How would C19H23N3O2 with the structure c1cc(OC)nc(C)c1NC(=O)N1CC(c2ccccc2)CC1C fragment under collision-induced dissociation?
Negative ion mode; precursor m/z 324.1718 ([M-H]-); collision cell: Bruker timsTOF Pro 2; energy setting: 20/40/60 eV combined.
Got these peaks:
#Mass|int
94.0298|0.035
122.0479|0.759
137.0711|0.224
149.0351|0.123
309.1464|0.054
309.1617|0.079
324.1729|1.000
CCS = 189.3
